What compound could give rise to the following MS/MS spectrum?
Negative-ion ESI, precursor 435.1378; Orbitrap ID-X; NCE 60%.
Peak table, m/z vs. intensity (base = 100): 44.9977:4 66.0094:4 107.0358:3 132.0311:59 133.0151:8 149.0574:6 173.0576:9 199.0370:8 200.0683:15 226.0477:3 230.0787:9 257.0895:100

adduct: [M+HCOO]-
neutral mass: 390.1400
precursor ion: C16H19N8O7-
fragments: 226.0477 C9H4N7O-; 132.0311 C5H2N5-
formula: C15H18N8O5
rdbe: 11
class: Nucleosides, nucleotides, and analogues > Purine nucleosides
groups: amide; alcohol; imidazole; pyrazole; pyrimidine
smiles: CNC(=O)c1cnn(-c2nc(N)c3ncn(C4OC(CO)C(O)C4O)c3n2)c1
name: Regadenoson
